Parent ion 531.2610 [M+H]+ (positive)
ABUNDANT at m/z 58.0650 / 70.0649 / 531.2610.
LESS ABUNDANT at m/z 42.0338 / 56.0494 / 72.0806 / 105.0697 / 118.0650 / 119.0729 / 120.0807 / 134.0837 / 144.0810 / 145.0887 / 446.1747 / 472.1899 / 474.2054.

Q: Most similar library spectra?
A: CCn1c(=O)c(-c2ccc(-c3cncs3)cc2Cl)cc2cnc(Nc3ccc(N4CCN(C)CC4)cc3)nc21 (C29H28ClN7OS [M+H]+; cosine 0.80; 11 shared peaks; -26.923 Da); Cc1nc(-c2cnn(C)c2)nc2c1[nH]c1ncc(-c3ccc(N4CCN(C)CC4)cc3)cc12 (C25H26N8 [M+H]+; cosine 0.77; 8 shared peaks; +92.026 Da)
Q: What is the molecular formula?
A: C31H30N8O
Q: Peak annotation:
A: 474.2054 C28H24N7O+; 105.0697 C8H9+; 72.0806 C4H10N+; 70.0649 C4H8N+; 58.0650 C3H8N+
Q: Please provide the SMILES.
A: Cc1cccc(C)c1-n1c(=O)c2cnc(Nc3ccc(N4CCN(C)CC4)cc3)nc2n2c3ccccc3nc12
Q: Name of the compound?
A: Lck Inhibitor
Q: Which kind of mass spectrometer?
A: Orbitrap ID-X
Q: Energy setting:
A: NCE 20/60 merged
